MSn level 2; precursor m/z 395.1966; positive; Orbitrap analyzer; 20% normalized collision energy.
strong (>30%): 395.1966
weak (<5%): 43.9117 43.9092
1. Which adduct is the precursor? [M+H]+
2. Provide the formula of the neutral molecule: C23H26N2O4
